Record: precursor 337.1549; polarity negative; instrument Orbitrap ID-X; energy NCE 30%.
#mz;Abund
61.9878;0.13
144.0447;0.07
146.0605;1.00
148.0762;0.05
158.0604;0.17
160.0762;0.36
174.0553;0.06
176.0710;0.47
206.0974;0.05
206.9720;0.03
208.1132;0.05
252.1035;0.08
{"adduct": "[M-H]-", "candidate_formulas": "C16H26F3O2P (-0.2 ppm), C17H26ClF3O (-0.7 ppm), C15H31ClN2S2 (+1.4 ppm), C20H22N2O3 (-2.6 ppm); 23 CHNOPSFCl formulas within 5 ppm", "formula": "C20H22N2O3", "fragments": "176.0710 C10H10NO2-, 160.0762 C10H10NO-, 146.0605 C9H8NO-", "name": "N-{2-[3-(methylcarbamoyl)phenyl]ethyl}-3,4-dihydro-1H-2-benzopyran-5-carboxamide", "smiles": "CNC(=O)c1cccc(CCNC(=O)c2cccc3c2CCOC3)c1"}
